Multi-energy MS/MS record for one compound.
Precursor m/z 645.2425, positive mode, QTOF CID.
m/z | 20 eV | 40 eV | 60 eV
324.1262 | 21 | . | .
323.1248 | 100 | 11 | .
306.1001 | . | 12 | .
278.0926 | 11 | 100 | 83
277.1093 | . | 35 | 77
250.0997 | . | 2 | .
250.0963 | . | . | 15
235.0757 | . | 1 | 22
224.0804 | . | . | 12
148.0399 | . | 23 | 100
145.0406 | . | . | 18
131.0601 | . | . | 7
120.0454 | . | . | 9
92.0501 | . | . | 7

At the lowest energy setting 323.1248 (C16H15N6O2+) is the base peak; at the highest, 148.0399 (C8H6NO2+) is.
Which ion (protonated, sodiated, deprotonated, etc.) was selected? [2M+H]+
MS2 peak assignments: 323.1248 C16H15N6O2+, 306.1001 C16H12N5O2+, 148.0399 C8H6NO2+, 145.0406 C8H5N2O+
Which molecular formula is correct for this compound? C16H14N6O2
Output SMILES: NC(=O)c1cccc(C(=O)Nc2ccc(C)c(-n3cnnn3)c2)c1
